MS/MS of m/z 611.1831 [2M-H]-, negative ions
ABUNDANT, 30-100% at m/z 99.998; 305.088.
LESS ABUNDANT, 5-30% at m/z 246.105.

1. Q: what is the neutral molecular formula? C14H15FN4OS
2. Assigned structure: O=C(Nc1nncs1)NC(c1ccc(F)cc1)C1CCC1
3. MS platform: Bruker timsTOF Pro 2
4. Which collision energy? 40 eV
5. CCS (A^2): 246.2
